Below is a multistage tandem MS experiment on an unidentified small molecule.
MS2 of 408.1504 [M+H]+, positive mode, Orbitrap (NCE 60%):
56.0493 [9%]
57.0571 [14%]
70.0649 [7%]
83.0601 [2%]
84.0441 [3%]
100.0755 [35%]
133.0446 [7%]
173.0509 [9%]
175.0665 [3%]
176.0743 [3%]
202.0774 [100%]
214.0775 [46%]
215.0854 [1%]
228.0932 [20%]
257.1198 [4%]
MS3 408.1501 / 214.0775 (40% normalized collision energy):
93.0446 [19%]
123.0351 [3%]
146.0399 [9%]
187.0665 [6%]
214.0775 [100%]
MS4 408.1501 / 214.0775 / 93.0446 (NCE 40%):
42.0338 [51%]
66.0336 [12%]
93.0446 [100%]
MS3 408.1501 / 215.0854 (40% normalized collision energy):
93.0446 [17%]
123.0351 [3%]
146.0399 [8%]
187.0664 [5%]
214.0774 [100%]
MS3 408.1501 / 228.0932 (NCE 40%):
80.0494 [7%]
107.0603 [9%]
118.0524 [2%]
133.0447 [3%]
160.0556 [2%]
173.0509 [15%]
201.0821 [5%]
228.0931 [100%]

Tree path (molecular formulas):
C18H23FN5O3S+, minus C6H14N2O3S gives C12H9FN3+
C18H23FN5O3S+, minus C5H12N2O3S gives C13H11FN3+
1. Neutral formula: C18H22FN5O3S
2. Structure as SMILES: n1nc(-c2ccc(F)cc2)ccc1N1CC(N(C)S(=O)(=O)N2CCOCC2)C1
